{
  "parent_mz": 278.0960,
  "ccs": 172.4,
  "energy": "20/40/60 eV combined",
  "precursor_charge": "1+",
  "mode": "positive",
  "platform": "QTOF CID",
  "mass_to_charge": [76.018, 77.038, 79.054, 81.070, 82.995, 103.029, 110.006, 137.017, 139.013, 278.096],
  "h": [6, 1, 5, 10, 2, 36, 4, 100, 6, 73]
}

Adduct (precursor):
[M+H]+
What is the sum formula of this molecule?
C13H15N3O2S
Which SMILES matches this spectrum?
O=C(NC1CCC(O)CC1)c1nc2cccnc2s1
